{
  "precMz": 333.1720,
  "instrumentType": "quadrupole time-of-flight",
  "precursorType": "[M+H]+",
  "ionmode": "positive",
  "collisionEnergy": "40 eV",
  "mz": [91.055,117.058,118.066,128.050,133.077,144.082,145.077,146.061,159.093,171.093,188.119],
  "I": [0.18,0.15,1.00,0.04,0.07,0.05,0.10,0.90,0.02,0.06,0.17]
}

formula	C20H20N4O
smiles	N#Cc1ccccc1N1CCN(C(=O)C2CC2c2cccnc2)CC1
name	2-{4-[(1R,2R)-2-(pyridin-3-yl)cyclopropanecarbonyl]piperazin-1-yl}benzonitrile
